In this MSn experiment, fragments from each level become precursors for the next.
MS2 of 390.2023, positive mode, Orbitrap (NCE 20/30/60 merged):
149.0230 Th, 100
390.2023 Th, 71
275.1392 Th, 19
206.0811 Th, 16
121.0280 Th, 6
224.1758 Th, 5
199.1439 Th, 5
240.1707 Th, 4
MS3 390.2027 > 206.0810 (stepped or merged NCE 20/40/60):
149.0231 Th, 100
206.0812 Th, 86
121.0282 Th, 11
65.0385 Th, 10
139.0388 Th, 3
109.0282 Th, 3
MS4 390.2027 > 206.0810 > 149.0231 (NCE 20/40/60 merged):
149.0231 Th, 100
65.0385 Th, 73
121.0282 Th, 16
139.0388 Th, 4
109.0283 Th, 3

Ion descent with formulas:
C20H28N3O5+ -(C9H16N2O2)-> C11H12NO3+ -(C3H7N)-> C8H5O3+
{"adduct": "[M+H]+", "formula": "C20H27N3O5", "smiles": "COCCN1CCC(N2CCCN(C(=O)c3ccc4c(c3)OCO4)CC2)C1=O", "name": "3-[4-(2H-1,3-BENZODIOXOLE-5-CARBONYL)-1,4-DIAZEPAN-1-YL]-1-(2-METHOXYETHYL)PYRROLIDIN-2-ONE"}
